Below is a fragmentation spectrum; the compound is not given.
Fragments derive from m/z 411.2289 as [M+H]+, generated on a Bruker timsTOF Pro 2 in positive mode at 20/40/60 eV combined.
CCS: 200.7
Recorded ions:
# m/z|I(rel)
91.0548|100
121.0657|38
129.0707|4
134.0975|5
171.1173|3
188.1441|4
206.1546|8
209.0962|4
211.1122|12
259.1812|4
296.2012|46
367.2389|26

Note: [M+H]+ assumed; M = 411.2289 - 1.0073 = 410.2216 Da.
Even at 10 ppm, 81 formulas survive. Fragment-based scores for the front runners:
C17H30N8O2S +0.9 ppm, 98%
C15H32FN6O4P +2.3 ppm, 94%
C24H30N2O4 +2.6 ppm, 100%
C18H31N6O3P +5.1 ppm, 100%
Coverage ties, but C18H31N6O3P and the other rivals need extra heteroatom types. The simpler C24H30N2O4 is right (+2.6 ppm; RDBE 11).
With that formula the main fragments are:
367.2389 C23H31N2O2+, loss of carbon dioxide (CO2)
211.1122 C15H15O+, loss of C9H16N2O3
206.1546 C13H20NO+, loss of C11H11NO3
121.0657 C8H9O+, loss of C16H22N2O3
91.0548 C7H7+, loss of C17H24N2O4; benzyl/tropylium
Match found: C24H30N2O4 / COc1ccc(C2CCCCCN2C(=O)C(C)NC(=O)OCc2ccccc2)cc1
